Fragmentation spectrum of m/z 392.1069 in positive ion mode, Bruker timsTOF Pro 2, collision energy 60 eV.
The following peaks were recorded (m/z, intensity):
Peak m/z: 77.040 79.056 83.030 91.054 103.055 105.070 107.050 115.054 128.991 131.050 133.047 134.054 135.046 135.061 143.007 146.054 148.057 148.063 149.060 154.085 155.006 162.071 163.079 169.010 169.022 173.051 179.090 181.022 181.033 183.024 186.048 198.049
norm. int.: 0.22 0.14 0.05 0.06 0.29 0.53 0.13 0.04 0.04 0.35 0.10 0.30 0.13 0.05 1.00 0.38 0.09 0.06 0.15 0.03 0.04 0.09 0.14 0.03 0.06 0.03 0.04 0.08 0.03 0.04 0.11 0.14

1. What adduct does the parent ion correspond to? [M+H]+
2. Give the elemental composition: C20H19ClFNO4
3. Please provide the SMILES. O=C(CCc1ccc(C(=O)O)cc1)NC1CCOC1c1ccc(Cl)c(F)c1
